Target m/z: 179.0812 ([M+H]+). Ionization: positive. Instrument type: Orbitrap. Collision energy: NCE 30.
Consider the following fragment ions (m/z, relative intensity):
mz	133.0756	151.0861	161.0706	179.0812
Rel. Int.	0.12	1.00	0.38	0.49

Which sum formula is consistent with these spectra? C9H10N2O2
Enter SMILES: O=C(O)c1ccc2c(n1)CCCN2
